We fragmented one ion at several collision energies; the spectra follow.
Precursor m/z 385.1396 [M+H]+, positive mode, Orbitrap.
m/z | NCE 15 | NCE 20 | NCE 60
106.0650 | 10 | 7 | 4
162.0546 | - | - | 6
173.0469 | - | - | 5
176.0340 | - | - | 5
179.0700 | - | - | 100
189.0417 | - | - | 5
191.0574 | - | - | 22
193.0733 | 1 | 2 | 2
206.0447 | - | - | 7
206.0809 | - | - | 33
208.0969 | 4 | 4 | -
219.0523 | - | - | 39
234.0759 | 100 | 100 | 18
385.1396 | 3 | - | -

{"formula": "C20H20N2O6", "smiles": "COc1cc2cc(C(=O)NC(C(=O)O)c3ccccc3)[nH]c2c(OC)c1OC"}
